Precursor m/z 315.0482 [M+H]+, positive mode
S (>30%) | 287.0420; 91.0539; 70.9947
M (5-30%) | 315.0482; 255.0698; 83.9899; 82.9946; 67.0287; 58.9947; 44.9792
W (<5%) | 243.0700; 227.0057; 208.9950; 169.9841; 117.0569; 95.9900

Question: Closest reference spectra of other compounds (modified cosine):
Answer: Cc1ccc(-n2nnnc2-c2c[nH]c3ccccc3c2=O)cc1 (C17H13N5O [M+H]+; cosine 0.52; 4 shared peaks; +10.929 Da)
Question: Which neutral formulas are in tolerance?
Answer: C13H10N6S2 (+0.3 ppm), C9H12F6O3S (-0.7 ppm), C10H11FN6OS2 (-3.4 ppm), C10H14ClF2N2O3P (+3.4 ppm), C11H17Cl2FN2OS (-4.3 ppm); 41 CHNOPSFCl formulas within 5 ppm
Question: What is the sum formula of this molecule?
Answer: C13H10N6S2
Question: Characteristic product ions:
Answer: 91.0539 = benzyl/tropylium
Question: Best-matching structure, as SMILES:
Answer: Cc1nnsc1-c1nn2c(Cc3ccccc3)nnc2s1
Question: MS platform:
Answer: Orbitrap ID-X
Question: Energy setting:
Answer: merged NCE 15/20/60
